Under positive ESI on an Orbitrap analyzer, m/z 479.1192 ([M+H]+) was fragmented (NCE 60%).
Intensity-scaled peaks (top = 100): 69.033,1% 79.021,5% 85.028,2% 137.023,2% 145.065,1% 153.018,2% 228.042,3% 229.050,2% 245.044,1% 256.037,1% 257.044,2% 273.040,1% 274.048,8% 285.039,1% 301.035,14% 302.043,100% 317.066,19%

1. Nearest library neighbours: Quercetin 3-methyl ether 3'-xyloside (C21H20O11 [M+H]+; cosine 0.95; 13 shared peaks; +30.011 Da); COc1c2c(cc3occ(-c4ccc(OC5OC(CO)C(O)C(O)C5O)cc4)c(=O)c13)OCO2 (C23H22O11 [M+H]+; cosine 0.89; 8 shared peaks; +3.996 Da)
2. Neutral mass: 478.1111
3. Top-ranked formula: C22H22O12
4. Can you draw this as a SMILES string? COc1c(-c2ccc(O)c(OC3OC(CO)C(O)C(O)C3O)c2)oc2cc(O)cc(O)c2c1=O
